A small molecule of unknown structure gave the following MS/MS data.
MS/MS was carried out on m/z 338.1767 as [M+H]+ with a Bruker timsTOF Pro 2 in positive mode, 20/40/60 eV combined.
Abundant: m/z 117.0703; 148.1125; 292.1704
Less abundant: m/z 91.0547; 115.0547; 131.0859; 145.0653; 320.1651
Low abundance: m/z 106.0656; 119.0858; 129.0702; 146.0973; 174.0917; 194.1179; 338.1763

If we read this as [M+H]+, the neutral should be 338.1767 - 1.0073 = 337.1694 Da.
Accurate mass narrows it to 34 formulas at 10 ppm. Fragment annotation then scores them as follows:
C21H23NO3 +4.8 ppm, 100%
C16H21F2N5O -5.9 ppm, 94%
C16H24ClN5O +7.4 ppm, 79%
C15H24N5O2P +7.9 ppm, 100%
C18H25ClFN3 -7.9 ppm, 93%
Tie-break: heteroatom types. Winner C21H23NO3 (+4.8 ppm, RDBE 11); runner-up C15H24N5O2P needs more element kinds.
Main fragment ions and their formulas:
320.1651 C21H22NO2+, loss of water (H2O)
292.1704 C20H22NO+, loss of formic acid (or H2O + CO) (CH2O2)
148.1125 C10H14N+, loss of C11H10O3
131.0859 C10H11+, loss of C11H13NO3
117.0703 C9H9+, loss of C12H15NO3
115.0547 C9H7+, loss of C12H17NO3
91.0547 C7H7+, loss of C14H17NO3; benzyl/tropylium
Taken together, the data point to CCC(CNC(=O)C1Cc2ccccc2C1)(C(=O)O)c1ccccc1 (C21H23NO3).
